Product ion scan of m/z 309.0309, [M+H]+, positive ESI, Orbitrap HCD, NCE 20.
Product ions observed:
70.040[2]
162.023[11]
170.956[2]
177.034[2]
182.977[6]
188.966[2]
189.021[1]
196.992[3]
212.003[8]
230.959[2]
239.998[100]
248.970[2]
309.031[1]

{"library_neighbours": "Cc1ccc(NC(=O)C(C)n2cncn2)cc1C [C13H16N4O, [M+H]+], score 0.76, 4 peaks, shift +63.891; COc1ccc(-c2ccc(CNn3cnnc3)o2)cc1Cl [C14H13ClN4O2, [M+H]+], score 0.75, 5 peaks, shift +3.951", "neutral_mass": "308.0232", "formula": "C13H10Cl2N4O", "precursor_ion": "C13H11Cl2N4O+", "smiles": "Clc1ccc(Cl)c(-c2ccc(CNn3cnnc3)o2)c1"}
